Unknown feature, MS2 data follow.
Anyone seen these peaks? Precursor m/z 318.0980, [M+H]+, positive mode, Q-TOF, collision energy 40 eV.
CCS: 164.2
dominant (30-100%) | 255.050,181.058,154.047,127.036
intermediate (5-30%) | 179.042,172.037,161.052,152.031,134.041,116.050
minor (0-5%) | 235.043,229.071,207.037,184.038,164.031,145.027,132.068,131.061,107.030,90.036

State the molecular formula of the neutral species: C12H11F4N5O
SMILES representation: c1c(NC(=O)NCCF)nnn1-c1ccccc1C(F)(F)F
Chemical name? 3-(2-fluoroethyl)-1-{1-[2-(trifluoromethyl)phenyl]-1H-1,2,3-triazol-4-yl}urea
